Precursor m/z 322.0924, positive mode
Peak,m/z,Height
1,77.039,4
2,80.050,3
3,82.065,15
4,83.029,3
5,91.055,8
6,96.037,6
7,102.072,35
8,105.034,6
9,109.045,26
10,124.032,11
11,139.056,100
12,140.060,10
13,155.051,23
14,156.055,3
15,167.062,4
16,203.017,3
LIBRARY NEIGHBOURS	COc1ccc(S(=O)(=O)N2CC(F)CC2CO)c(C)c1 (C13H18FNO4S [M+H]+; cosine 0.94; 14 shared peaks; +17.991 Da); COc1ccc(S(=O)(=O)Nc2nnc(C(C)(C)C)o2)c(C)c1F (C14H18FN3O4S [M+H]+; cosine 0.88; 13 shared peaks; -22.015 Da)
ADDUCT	[M+H]+
NEUTRAL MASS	321.0846
FORMULA	C13H17F2NO4S
PRECURSOR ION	C13H18F2NO4S+
DIAGNOSTIC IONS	109.045 = fluorobenzyl; 77.039 = phenyl
RDBE	5
GROUPS	alcohol, methoxy, sulfonamide, benzene ring, pyrrolidine, aryl fluoride
SMILES	COc1ccc(S(=O)(=O)N2CC(F)CC2CO)c(C)c1F
INSTRUMENT	Bruker timsTOF Pro 2
COLLISION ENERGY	40 eV
CCS	162.9
